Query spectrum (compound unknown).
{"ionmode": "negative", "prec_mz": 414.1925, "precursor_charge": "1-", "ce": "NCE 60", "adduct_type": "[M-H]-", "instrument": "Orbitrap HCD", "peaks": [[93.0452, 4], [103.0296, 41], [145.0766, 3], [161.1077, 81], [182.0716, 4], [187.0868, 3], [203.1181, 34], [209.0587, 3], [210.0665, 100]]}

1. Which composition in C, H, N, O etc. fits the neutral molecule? C24H25N5O2
2. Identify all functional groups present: amide, benzene ring, pyridine
3. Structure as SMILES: CC(=O)N1CC(C)(C)c2ccc(NC(=O)c3cccnc3NCc3ccncc3)cc21
